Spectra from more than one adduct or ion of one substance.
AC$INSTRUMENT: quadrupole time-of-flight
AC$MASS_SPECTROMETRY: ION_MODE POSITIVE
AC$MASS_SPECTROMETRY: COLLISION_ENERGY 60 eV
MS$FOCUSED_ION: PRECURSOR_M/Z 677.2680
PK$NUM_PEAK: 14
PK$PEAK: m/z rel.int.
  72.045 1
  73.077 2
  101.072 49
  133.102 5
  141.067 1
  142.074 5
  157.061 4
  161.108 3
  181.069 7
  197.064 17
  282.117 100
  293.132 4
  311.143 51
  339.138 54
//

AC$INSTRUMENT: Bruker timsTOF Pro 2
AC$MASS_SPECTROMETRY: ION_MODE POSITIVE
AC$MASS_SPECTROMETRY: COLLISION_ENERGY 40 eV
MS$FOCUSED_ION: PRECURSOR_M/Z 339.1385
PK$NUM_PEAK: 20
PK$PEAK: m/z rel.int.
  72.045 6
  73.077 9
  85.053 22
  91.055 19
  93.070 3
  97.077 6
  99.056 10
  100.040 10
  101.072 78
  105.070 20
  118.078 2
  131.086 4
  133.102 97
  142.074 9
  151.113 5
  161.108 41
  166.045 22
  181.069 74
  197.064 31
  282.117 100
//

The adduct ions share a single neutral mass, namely 338.1304 from 677.2680 as [2M+H]+; 338.1312 from 339.1385 as [M+H]+.
1. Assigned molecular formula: C16H22N2O4S
2. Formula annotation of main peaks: from the [M+H]+ precursor, 282.117 C14H20NO3S+; 197.064 C10H13O2S+; 181.069 C10H13OS+; 133.102 C10H13+; 101.072 C4H9N2O+
3. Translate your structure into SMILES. CC(C)(C)c1ccc(S(=O)(=O)CC(=O)N2CCNC(=O)C2)cc1
